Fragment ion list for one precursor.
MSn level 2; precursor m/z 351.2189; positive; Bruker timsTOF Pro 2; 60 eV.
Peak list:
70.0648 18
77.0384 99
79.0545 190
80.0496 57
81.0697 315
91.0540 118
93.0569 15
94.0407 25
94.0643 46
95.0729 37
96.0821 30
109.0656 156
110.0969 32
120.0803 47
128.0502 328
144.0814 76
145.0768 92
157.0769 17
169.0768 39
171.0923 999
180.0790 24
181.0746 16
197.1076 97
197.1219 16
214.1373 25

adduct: [M+H]+
formula: C21H26N4O
rdbe: 11
groups: amide, secondary amine, aniline nitrogen, benzene ring, pyridine, piperidine, piperazine
smiles: O=C(C1CC12CCNCC2)N1CCN(c2ccc3ccccc3n2)CC1
